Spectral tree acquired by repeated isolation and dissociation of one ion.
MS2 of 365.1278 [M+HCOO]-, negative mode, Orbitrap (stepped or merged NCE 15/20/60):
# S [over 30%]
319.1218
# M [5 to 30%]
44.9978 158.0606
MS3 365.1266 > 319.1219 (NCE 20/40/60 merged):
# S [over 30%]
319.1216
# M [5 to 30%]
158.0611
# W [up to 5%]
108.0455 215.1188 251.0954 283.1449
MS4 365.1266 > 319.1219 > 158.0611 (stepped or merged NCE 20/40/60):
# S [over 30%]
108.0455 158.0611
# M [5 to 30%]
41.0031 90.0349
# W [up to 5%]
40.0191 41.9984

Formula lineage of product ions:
C18H22ClN2O4- -(CH2O2)-> C17H20ClN2O2- -(C7H12ClNO)-> C10H8NO-
Anyone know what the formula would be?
C17H21ClN2O2
What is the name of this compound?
2-chloro-N-cyclohexyl-5-[(cyclopropylcarbonyl)amino]benzamide
Deduced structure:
O=C(NC1CCCCC1)c1cc(NC(=O)C2CC2)ccc1Cl
